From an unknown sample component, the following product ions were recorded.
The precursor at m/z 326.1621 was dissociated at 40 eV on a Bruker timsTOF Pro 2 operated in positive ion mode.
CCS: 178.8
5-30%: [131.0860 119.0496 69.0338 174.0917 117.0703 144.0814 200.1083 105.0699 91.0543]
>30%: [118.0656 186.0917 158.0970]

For [M+H]+ the neutral molecule weighs 326.1621 - 1.0073 = 325.1548.
How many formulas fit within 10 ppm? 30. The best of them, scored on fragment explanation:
C14H20FN5O3 -0.6 ppm, 98%
C15H24N3O3P -2.2 ppm, 100%
C16H24ClN3O2 -2.7 ppm, 76%
C17H19N5O2 +2.9 ppm, 98%
C14H23N5O2S -7.5 ppm, 98%
Fragment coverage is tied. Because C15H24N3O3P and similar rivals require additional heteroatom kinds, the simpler C17H19N5O2 is chosen (+2.9 ppm; RDBE 11).
Product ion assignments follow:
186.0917 C12H12NO+, loss of C5H8N4O
174.0917 C11H12NO+, loss of C6H8N4O
158.0970 C11H12N+, loss of C6H8N4O2
144.0814 C10H10N+, loss of C7H10N4O2
118.0656 C8H8N+, loss of C9H12N4O2
91.0543 C7H7+, loss of C10H13N5O2
69.0338 C4H5O+, loss of C13H15N5O
Substructures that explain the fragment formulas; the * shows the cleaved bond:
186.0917 *CCc1coc(-c2ccc(C)cc2)n1
174.0917 *Cc1coc(-c2ccc(C)cc2)n1
91.0543 *c1ccc(C)cc1
All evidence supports C17H19N5O2 with the connectivity Cc1ccc(-c2nc(CCNC(=O)C(C)n3cncn3)co2)cc1.
